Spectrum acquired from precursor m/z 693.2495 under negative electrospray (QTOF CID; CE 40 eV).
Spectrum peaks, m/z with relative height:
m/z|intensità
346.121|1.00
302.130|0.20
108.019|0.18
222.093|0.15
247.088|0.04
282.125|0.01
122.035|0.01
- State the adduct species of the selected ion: [2M-H]-
- Which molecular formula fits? C17H18FN3O4
- Peak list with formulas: 346.121 C17H17FN3O4-, 222.093 C12H13FNO2-, 108.019 C4H2N3O-
- Connectivity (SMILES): O=C(O)Cn1ccc(NC(=O)C2(c3ccc(F)cc3)CCOCC2)n1
